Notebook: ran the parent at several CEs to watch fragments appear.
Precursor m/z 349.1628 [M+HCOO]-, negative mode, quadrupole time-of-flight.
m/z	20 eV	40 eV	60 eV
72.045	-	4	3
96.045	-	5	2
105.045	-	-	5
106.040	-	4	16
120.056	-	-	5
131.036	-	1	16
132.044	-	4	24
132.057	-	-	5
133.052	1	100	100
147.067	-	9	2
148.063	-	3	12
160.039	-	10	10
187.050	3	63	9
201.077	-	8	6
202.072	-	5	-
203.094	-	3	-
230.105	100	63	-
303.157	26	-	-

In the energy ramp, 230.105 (C11H12N5O-) starts as the base peak and 133.052 (C6H5N4-) ends as it.
Q: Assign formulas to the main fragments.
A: 303.157 C14H19N6O2-; 230.105 C11H12N5O-; 148.063 C6H6N5-; 133.052 C6H5N4-; 131.036 C6H3N4-
Q: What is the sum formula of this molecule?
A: C14H20N6O2
Q: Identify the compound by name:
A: 2-(3-hydroxy-1-{2-methyl-[1,2,4]triazolo[1,5-b]pyridazin-6-yl}piperidin-3-yl)-N-methylacetamide
Q: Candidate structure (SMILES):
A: CNC(=O)CC1(O)CCCN(c2ccc3nc(C)nn3n2)C1
